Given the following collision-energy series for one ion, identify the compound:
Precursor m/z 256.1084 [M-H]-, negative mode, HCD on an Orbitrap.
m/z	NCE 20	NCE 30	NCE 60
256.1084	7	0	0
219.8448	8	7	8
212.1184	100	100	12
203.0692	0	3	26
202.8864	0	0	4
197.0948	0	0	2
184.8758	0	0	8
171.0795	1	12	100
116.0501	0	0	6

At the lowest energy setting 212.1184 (C13H14N3-) is the base peak; at the highest, 171.0795 (C10H9N3-) is.
fragments	212.1184 C13H14N3-, 171.0795 C10H9N3-
formula	C14H15N3O2
name	3-(3-methylphenyl)-5H,6H,7H,8H-[1,2,4]triazolo[4,3-a]pyridine-6-carboxylic acid
smiles	OC(=O)C1CCc2nnc(-c3cccc(C)c3)n2C1
